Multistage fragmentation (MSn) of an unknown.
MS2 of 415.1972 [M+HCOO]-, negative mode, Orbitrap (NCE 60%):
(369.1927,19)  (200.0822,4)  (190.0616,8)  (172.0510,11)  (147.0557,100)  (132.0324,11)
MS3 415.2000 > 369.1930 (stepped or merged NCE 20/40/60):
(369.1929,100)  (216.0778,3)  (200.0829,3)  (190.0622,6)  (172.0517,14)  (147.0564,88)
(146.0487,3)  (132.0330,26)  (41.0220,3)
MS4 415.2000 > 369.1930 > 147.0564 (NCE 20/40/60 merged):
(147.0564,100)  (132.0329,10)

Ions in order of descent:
C21H27N4O5- -(CH2O2)-> C20H25N4O3- -(C12H18N2O2)-> C8H7N2O-
Q: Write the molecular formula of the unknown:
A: C20H26N4O3
Q: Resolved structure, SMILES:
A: Cn1c(=O)[nH]c2ccc(C(=O)NC3CCN(C(=O)C4CCCCC4)C3)cc21
